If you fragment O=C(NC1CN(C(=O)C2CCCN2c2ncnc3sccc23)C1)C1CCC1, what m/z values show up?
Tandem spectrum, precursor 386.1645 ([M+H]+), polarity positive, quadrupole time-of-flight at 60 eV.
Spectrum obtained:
204.0597: 100 [C10H10N3S+] | 135.0019: 14 [C6H3N2S+] | 189.0364: 8 | 187.0330: 6 [C10H7N2S+] | 177.0400: 6 | 176.0290: 5 [C8H6N3S+] | 188.0317: 3 | 150.0253: 3 | 175.0338: 3 [C9H7N2S+] | 202.0440: 2 [C10H8N3S+]
